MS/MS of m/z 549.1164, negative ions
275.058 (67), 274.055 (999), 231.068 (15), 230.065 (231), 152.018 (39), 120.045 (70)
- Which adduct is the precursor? [2M-H]-
- What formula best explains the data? C14H13NO3S
- Double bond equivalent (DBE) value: 9
- What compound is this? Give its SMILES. O=C(O)c1cccc(C(=O)NCCc2ccsc2)c1
- Instrument: Bruker timsTOF Pro 2
- Which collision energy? stepped 20/40/60 eV
- CCS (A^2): 231.4
